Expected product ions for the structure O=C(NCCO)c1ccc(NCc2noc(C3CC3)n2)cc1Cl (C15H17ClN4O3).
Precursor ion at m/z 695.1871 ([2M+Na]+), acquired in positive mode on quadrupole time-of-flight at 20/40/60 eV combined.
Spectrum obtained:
over 30%: 359.088. 5 to 30%: 276.054, 135.056.
CCS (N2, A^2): 252.7
